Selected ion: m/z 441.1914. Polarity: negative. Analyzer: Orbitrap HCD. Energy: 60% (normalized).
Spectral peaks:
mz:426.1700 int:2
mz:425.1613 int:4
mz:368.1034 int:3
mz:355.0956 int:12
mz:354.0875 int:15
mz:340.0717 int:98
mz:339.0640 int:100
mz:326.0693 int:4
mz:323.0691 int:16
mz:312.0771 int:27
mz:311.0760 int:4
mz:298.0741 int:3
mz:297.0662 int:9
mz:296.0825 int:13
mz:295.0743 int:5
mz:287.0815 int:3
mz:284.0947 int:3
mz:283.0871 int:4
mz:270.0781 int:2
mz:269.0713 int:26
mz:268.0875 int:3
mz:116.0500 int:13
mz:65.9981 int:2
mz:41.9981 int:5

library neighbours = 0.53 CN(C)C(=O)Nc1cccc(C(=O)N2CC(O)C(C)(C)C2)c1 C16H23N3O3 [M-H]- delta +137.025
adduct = [M-H]-
neutral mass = 442.2005
formula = C26H26N4O3
fragments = 340.0717 C20H10N3O3-; 339.0640 C20H9N3O3-; 312.0771 C19H10N3O2-
diagnostic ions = 41.9981 = cyanate
groups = imide; methoxy; tertiary amine; benzene ring; indole
smiles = COc1ccc2c(c1)c(C1=C(c3c[nH]c4ccccc34)C(=O)NC1=O)cn2CCCN(C)C
